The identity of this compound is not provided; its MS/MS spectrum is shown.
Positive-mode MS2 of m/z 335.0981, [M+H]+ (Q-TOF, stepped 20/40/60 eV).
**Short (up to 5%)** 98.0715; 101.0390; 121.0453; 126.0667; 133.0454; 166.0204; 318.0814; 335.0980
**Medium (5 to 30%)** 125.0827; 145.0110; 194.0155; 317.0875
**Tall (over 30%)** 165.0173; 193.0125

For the [M+H]+ case the neutral comes to 335.0981 - 1.0073 = 334.0908 Da.
A 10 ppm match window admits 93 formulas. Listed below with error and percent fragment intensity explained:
C12H16F2N4O3S -0.9 ppm, 93%
C7H17ClF2N8OS +1.7 ppm, 98%
C13H20FN2O3PS -2.4 ppm, 93%
C15H15FN4O2S +2.5 ppm, 98%
Tied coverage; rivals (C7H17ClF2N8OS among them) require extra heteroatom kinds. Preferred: C15H15FN4O2S, +2.5 ppm, RDBE 10.
Fragment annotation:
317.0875 C15H14FN4OS+, loss of water (H2O)
193.0125 C10H6FOS+, loss of C5H10N4O
165.0173 C9H6FS+, loss of C6H10N4O2
145.0110 C9H5S+, loss of C6H11FN4O2
125.0827 C5H9N4+, loss of C10H7FO2S
The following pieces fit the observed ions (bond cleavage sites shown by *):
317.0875 *CC(NC(=O)c1sc2cccc(F)c2c1C)c1n[nH]c(C)n1
193.0125 *C(=O)c1sc2cccc(F)c2c1C
165.0173 *c1sc2cccc(F)c2c1C
145.0110 *c1sc2cccc(*)c2c1C
Top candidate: 4-fluoro-N-[(1S)-2-hydroxy-1-(5-methyl-1H-1,2,4-triazol-3-yl)ethyl]-3-methyl-1-benzothiophene-2-carboxamide, C15H15FN4O2S, SMILES Cc1nc(C(CO)NC(=O)c2sc3cccc(F)c3c2C)n[nH]1
Stereochemistry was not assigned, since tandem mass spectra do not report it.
